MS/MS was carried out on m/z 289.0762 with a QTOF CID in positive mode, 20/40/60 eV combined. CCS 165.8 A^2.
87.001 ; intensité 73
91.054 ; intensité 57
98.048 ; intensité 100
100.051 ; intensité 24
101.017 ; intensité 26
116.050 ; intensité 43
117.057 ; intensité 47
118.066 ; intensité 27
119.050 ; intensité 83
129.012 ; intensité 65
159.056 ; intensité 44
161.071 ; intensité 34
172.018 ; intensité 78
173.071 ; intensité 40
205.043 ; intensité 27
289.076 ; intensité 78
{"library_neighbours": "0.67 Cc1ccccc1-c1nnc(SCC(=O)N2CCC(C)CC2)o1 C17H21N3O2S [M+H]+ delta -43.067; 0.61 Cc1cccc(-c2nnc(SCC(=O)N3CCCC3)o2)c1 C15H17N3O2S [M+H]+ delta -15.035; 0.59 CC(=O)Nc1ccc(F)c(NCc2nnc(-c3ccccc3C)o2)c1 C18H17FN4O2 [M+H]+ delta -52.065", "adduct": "[M+H]+", "candidate_formulas": "C8H15F3N4S2 (-0.3 ppm), C21H8N2 (+0.6 ppm), C13H12N4O2S (+2.9 ppm), C9H17FO7S (+3.5 ppm), C10H16N4O2S2 (-8.8 ppm); 50 CHNOPSFCl formulas within 10 ppm", "formula": "C13H12N4O2S", "fragments": "129.012 C4H5N2OS+; 98.048 C4H6N2O+; 87.001 C2H3N2S+", "groups": "thioether; benzene ring", "smiles": "Cc1nnc(CSc2nnc(-c3ccccc3C)o2)o1"}
